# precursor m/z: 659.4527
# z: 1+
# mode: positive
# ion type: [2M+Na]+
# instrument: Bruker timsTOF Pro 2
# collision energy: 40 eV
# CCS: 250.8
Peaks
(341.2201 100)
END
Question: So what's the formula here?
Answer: C19H30N2O2
